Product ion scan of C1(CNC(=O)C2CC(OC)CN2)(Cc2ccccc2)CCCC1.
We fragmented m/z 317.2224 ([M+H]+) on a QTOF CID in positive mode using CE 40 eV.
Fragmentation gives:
- above 30% of base peak: 100.076 [C5H10NO+],91.055 [C7H7+]
- 5-30%: 68.050 [C4H6N+],105.070 [C8H9+],190.160 [C13H20N+],95.086 [C7H11+]
- below 5%: 173.134 [C13H17+],117.070 [C9H9+]
Collision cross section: 177.2
